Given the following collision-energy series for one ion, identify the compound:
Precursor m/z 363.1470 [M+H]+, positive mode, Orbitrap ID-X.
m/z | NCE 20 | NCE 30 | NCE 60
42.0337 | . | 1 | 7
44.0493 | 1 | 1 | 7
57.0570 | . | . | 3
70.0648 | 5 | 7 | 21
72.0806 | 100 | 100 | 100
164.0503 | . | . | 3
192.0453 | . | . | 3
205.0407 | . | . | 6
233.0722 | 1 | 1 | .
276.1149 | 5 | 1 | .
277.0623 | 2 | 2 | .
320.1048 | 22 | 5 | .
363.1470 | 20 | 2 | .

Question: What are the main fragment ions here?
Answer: 320.1048 C15H15FN3O4+; 72.0806 C4H10N+; 70.0648 C4H8N+
Question: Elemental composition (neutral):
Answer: C17H19FN4O4
Question: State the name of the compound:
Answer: Marbofloxacin
Question: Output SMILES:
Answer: CN1CCN(c2c(F)cc3c(=O)c(C(=O)O)cn4c3c2OCN4C)CC1
